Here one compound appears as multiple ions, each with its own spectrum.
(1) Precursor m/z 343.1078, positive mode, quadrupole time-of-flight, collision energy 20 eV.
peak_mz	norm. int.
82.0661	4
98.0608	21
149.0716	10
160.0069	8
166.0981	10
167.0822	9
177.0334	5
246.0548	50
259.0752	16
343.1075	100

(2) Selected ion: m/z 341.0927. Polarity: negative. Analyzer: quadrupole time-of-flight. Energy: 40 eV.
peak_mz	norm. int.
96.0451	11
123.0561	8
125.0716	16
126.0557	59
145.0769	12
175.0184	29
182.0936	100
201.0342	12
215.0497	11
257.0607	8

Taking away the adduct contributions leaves 342.1005 from 343.1078 as [M+H]+, 342.1000 from 341.0927 as [M-H]-.
What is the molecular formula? C13H18N4O5S
Fragment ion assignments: from the [M-H]- precursor, 201.0342 C7H9N2O3S-; 182.0936 C8H12N3O2-; 175.0184 C5H7N2O3S-; 126.0557 C6H8NO2-; 125.0716 C6H9N2O-
Write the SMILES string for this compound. Cc1noc(C2CCC(CNS(=O)(=O)c3c(C)noc3C)O2)n1
